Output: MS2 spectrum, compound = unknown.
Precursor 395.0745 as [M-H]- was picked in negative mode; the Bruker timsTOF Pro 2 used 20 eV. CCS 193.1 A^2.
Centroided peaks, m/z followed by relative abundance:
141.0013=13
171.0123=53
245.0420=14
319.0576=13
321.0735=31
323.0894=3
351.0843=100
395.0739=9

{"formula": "C17H20N2O5S2", "smiles": "COc1ccc(S(=O)(=O)N2CCN(Cc3csc(C(=O)O)c3)CC2)cc1"}
